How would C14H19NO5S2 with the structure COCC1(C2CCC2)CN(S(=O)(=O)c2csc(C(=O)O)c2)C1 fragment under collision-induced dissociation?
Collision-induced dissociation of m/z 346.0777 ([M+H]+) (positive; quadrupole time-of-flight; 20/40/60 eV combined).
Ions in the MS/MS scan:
HIGH, >30%: 95.086 [C7H11+], 190.947 [C5H3O4S2+], 219.973 [C6H6NO4S2+], 346.078 [C14H20NO5S2+]
MID, 5-30%: 126.986 [C5H3O2S+], 142.981 [C5H3O3S+], 233.990 [C7H8NO4S2+]
